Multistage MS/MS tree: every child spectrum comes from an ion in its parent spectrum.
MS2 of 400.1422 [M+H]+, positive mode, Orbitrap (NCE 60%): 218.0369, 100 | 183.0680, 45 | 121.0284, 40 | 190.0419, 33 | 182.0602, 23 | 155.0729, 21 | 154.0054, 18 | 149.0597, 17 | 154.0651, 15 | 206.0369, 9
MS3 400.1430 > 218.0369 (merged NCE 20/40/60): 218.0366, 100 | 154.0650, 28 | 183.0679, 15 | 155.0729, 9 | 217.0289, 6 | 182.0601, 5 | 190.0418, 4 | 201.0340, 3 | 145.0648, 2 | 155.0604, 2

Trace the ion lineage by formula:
C21H23ClN3O3+ -(C9H14N2O2)-> C12H9ClNO+
Formula: C21H22ClN3O3
Smiles: CCOc1ccc(C(=O)N2CCC3(CC2)NC(=O)c2cccc(Cl)c2N3)cc1
Name: 8'-CHLORO-1-(4-ETHOXYBENZOYL)-3',4'-DIHYDRO-1'H-SPIRO[PIPERIDINE-4,2'-QUINAZOLIN]-4'-ONE
